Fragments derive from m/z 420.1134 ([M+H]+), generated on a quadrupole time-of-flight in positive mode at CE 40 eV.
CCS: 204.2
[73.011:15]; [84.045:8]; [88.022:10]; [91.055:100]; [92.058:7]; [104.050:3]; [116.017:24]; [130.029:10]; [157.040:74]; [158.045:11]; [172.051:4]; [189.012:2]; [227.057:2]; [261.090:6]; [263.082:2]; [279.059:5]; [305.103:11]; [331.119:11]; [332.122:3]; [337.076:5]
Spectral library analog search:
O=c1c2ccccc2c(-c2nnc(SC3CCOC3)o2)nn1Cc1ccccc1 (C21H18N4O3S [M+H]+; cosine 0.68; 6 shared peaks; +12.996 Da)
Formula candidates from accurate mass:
C21H17N5O3S (+2.2 ppm), C19H19F5NO2P (-2.9 ppm), C18H27ClNO4PS (-6.1 ppm); 203 CHNOPSFCl formulas within 10 ppm
Formula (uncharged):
C21H17N5O3S
Major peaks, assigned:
305.103 C17H13N4O2+; 157.040 C9H5N2O+; 116.017 C4H6NOS+; 91.055 C7H7+; 73.011 C3H5S+
Top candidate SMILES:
C1CC(Sc2nnc(-c3nn(Cc4ccccc4)c(=O)c4ccccc34)o2)C(=O)N1
